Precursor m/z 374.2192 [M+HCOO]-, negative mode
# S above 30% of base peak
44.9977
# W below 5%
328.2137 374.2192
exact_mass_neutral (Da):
329.2216
Predicted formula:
C18H27N5O
Calculated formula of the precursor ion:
C19H28N5O3-
Proposed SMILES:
O=C(NC1CCCC12CC2)N1CC(Cn2cnnc2)C2(CCC2)C1
Instrument:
Orbitrap ID-X
CE:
NCE 15%
